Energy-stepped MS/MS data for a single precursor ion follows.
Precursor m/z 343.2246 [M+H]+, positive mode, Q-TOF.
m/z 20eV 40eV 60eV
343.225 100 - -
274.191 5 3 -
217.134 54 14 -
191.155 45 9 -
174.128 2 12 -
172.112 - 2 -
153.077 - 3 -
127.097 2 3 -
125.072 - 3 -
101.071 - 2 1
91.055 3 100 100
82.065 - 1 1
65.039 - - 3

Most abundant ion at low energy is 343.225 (C18H27N6O+); at high energy it is 91.055 (C7H7+).
{"formula": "C18H26N6O", "smiles": "CC(Cn1cncn1)NC(=O)NC1CN(Cc2ccccc2)CC1C", "name": "1-(1-benzyl-4-methylpyrrolidin-3-yl)-3-[1-(1H-1,2,4-triazol-1-yl)propan-2-yl]urea"}
